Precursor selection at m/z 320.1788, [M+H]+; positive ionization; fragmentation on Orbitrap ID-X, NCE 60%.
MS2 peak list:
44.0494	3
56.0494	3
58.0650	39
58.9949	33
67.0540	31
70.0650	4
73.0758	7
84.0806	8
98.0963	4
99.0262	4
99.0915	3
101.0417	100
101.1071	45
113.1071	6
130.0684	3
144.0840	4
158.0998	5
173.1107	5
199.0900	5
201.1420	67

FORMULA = C17H25N3OS
SMILES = O=C(Nc1ccccc1)N1CCCN(C2CCSCC2)CC1
